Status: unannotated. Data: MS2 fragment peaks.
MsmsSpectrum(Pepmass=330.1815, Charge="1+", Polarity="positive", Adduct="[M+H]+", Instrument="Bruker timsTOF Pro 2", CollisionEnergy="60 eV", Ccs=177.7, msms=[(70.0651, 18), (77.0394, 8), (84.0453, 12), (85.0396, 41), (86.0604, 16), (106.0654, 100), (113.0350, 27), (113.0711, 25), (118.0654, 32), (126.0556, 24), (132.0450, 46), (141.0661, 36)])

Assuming [M+H]+, subtracting the adduct gives 330.1815 - 1.0073 = 329.1742 Da for the neutral.
Tolerance 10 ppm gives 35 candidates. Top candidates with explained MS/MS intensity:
C18H23N3O3 +0.9 ppm, 100%
C15H24FN3O4 -2.6 ppm, 88%
C12H24N7O2P +4.0 ppm, 100%
C11H20FN9O2 +5.5 ppm, 100%
Candidate C18H23N3O3 preferred (+0.9 ppm, RDBE 9); candidates such as C12H24N7O2P achieve the same coverage only with more heteroatom kinds.
Assigned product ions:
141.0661 C6H9N2O2+, loss of C12H15NO
132.0450 C8H6NO+, loss of C10H18N2O2
118.0654 C8H8N+, loss of C10H16N2O3
106.0654 C7H8N+, loss of C11H16N2O3
85.0396 C3H5N2O+, loss of C15H19NO2
Substructures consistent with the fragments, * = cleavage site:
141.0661 *CCCN1C(=O)CNC1=O
Structure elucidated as O=C1CNC(=O)N1CCCC(=O)N1CCCCCc2ccccc21; its formula is C18H23N3O3.
